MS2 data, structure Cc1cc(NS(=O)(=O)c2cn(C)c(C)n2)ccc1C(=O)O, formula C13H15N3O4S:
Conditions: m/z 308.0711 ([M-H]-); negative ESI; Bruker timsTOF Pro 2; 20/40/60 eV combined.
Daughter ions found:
HIGH: [264.0823 [C12H14N3O2S-] / 308.0722 [C13H14N3O4S-]]
MID: [105.0590 [C7H7N-] / 130.0658 / 149.0477 [C8H7NO2-] / 158.0153 [C5H6N2O2S-] / 185.0960 / 200.1194]
Ion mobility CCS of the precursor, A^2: 164.5
